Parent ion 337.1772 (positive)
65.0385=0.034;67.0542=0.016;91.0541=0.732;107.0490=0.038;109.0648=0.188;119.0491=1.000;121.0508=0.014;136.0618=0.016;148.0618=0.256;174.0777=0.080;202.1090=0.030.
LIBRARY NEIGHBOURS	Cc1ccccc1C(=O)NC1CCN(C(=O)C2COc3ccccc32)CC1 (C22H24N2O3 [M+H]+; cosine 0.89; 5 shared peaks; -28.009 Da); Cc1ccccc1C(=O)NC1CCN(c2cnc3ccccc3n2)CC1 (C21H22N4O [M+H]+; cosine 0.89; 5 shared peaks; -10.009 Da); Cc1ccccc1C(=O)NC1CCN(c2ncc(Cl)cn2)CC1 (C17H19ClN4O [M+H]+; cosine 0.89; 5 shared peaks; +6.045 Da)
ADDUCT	[M+H]+
NEUTRAL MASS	336.1699
FORMULA	C18H20N6O
SMILES	Cc1ccccc1C(=O)NC1CCN(c2ncnc3nc[nH]c23)CC1
INSTRUMENT	Orbitrap ID-X
COLLISION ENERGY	NCE 60
